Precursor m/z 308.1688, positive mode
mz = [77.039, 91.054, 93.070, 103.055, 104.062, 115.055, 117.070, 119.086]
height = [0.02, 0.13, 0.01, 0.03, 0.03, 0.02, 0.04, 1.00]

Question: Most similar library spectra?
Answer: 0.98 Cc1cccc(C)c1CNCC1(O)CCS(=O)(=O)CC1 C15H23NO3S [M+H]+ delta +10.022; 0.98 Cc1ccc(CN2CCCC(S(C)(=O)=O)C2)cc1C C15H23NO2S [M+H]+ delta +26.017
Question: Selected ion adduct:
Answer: [M+H]+
Question: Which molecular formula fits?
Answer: C17H25NO2S
Question: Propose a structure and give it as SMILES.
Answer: Cc1ccc(C)c(CS(=O)C(C)C(=O)NC2CCCC2)c1
Question: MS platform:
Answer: Bruker timsTOF Pro 2
Question: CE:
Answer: 20/40/60 eV combined
Question: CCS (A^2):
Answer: 171.6
